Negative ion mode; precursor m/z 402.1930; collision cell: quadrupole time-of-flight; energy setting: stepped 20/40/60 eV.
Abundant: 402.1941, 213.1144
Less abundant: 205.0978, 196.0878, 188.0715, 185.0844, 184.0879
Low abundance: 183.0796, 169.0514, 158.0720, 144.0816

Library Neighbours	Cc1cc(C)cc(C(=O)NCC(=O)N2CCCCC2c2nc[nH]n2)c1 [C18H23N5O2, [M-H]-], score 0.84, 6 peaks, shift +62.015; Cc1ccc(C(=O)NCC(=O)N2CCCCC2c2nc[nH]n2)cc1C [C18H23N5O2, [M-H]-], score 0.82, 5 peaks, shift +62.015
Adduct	[M-H]-
Neutral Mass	403.2008
Formula	C23H25N5O2
Fragments	213.1144 C12H13N4-; 196.0878 C12H10N3-; 188.0715 C11H10NO2-; 185.0844 C10H9N4-; 184.0879 C11H10N3-
Smiles	Cc1cc(C)cc(C(=O)NCC(=O)N2CCCC2c2nc(-c3ccccc3)n[nH]2)c1
